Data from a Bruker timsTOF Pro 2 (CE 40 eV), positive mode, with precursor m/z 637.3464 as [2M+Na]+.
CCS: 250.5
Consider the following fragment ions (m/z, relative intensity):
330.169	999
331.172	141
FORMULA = C17H25NO4
